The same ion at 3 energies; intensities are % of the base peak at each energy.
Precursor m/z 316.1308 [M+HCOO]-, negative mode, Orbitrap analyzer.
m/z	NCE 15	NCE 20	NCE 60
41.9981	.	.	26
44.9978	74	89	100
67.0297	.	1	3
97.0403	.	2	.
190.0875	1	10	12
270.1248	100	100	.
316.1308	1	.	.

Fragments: 270.1248 C15H16N3O2-; 190.0875 C11H12NO2-; 41.9981 CNO-
Formula: C15H17N3O2
Smiles: c1cn[nH]c1CNC(=O)c1ccc2c(c1)C(C)(C)CO2
